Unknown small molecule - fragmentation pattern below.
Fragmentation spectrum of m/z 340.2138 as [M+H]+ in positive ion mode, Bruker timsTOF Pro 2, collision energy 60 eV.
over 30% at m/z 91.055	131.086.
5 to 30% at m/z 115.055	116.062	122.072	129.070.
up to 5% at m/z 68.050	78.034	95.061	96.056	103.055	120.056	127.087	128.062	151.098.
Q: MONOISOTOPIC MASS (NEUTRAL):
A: 339.2059
Q: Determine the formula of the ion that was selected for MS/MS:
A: C19H26N5O+
Q: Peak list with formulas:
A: 131.086 C10H11+; 129.070 C10H9+; 122.072 C6H8N3+; 116.062 C9H8+; 91.055 C7H7+
Q: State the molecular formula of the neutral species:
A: C19H25N5O
Q: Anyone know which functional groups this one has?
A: amide, secondary amine, benzene ring
Q: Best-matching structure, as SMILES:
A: CN(C(=O)CNC1CCc2ncnn2C1)C1CCCc2ccccc21
